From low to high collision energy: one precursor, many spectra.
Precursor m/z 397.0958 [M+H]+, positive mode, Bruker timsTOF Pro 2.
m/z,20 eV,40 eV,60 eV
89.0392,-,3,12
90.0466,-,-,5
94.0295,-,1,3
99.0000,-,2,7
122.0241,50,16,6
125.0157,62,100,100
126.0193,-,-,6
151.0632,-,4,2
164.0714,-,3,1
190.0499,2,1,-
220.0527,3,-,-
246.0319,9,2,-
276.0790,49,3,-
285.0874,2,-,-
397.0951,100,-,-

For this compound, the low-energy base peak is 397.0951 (C21H18ClN2O4+) and the high-energy base peak is 125.0157 (C7H6Cl+).
Peak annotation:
125.0157 C7H6Cl+; 122.0241 C6H4NO2+; 89.0392 C7H5+
Predicted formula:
C21H17ClN2O4
Which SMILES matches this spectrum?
O=C(Nc1cccc2c1OCCO2)c1ccc(=O)n(Cc2ccccc2Cl)c1
